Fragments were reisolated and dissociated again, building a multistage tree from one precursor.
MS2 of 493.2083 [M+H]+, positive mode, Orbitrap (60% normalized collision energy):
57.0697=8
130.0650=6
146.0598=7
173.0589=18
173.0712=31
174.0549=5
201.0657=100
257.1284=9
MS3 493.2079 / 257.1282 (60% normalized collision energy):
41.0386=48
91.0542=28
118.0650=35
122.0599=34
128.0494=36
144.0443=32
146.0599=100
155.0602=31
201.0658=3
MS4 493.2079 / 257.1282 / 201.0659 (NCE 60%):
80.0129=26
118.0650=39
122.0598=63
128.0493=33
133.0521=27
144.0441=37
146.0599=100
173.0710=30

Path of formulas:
C26H29N4O6+, minus C11H12N2O4 gives C15H17N2O2+, minus C4H8 gives C11H9N2O2+
- Candidate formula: C26H28N4O6
- Enter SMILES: CCCCOc1ccc(-c2ccc(=O)n(Cc3nc(-c4cc(OC)c(OC)c(OC)c4)no3)n2)cc1
- Chemical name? 6-(4-BUTOXYPHENYL)-2-{[3-(3,4,5-TRIMETHOXYPHENYL)-1,2,4-OXADIAZOL-5-YL]METHYL}-2,3-DIHYDROPYRIDAZIN-3-ONE
